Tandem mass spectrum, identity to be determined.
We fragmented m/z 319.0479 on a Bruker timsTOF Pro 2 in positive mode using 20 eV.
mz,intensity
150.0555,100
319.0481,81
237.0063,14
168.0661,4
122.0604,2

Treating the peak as [M+H]+ leaves a neutral of 319.0479 - 1.0073 = 318.0406 Da.
Mass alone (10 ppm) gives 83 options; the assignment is C11H9F3N4O2S, error +2.5 ppm, RDBE 8.
Main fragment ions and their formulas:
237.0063 C6H4F3N4OS+, loss of C5H6O
150.0555 C8H8NO2+, loss of C3H2F3N3S
Fragment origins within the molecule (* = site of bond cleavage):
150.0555 *C(=O)c1coc(CC2CC2)n1
Assigned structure O=C(Nc1nnc(C(F)(F)F)s1)c1coc(CC2CC2)n1; molecular formula C11H9F3N4O2S.
